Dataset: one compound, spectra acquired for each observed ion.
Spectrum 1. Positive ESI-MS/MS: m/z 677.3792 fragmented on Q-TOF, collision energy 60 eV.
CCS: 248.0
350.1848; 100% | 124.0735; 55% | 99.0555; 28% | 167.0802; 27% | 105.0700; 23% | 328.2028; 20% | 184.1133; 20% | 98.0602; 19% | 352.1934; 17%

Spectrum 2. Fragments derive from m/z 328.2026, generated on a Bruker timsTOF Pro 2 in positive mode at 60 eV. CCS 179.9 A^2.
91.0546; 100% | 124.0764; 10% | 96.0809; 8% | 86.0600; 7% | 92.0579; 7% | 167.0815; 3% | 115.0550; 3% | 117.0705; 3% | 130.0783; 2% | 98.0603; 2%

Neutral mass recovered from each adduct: 327.1950 from 677.3792 as [2M+Na]+; 327.1953 from 328.2026 as [M+H]+.
Q: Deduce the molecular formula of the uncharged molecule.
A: C19H25N3O2
Q: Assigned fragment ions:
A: from the [2M+Na]+ precursor, 350.1848 C19H25N3NaO2+; 105.0700 C8H9+; 99.0555 C4H7N2O+; 98.0602 C5H8NO+
Q: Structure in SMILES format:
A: O=C(NC(CC1CC1)c1ccccc1)N1CC(N2CCCC2=O)C1
